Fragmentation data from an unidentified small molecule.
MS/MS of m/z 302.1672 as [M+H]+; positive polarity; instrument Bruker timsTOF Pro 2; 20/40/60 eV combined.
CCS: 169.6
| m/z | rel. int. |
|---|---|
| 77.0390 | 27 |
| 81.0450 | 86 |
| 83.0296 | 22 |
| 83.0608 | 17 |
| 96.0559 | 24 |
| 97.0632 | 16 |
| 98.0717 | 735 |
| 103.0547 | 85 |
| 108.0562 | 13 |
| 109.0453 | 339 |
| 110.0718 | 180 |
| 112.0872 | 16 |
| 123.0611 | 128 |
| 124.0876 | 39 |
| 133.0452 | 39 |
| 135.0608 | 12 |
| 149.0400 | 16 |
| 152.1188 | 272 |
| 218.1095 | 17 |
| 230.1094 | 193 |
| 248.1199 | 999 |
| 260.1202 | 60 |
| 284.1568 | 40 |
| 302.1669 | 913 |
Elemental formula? C17H20FN3O
Structure, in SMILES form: c1(C)cnn(CC2CC2)c1NC(=O)CCc1ccc(F)cc1
